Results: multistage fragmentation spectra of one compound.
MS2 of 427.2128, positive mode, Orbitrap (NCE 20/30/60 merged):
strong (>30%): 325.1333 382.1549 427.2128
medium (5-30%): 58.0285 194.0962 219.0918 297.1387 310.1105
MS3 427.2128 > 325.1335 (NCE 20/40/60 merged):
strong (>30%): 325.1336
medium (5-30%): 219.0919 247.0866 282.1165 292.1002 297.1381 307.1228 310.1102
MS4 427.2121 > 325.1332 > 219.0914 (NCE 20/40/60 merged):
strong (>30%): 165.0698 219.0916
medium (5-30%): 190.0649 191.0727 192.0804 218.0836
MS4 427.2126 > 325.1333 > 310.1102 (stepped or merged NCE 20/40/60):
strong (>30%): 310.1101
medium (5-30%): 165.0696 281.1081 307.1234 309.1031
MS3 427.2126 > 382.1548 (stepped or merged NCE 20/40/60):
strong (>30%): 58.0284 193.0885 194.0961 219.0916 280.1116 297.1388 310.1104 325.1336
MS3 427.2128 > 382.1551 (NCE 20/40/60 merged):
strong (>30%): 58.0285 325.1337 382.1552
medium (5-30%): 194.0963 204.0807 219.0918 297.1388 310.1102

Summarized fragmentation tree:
C26H27N4O2+ -(C4H10N2O)-> C22H17N2O+ -(C7H6O)-> C15H11N2+
C26H27N4O2+ -(C4H10N2O)-> C22H17N2O+ -(CH3)-> C21H14N2O+
C26H27N4O2+ -(C2H7N)-> C24H20N3O2+
C26H27N4O2+ -(C2H7N)-> C24H20N3O2+
1. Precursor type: [M+H]+
2. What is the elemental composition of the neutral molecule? C26H26N4O2
3. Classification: Indolecarboxylic acids and derivatives
4. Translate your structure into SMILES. CNC(=O)c1ccc2c(C(=Nc3cccc(CN(C)C)c3)c3ccccc3)c(O)[nH]c2c1
5. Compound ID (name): MEK inhibitor
